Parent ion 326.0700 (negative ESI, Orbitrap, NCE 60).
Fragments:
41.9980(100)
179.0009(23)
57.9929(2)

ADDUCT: [M-H]-
NEUTRAL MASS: 327.0775
PRECURSOR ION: C17H13ClN3O2-
FRAGMENTS: 41.9980 CNO-
FORMULA: C17H14ClN3O2
RDBE: 12
GROUPS: amide; benzene ring; aryl chloride
SMILES: Cc1ccc(-c2nonc2NC(=O)c2cccc(Cl)c2)cc1C
